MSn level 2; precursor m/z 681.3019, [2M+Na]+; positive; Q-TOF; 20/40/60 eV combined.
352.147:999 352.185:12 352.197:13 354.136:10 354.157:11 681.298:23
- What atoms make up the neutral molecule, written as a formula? C18H23N3OS
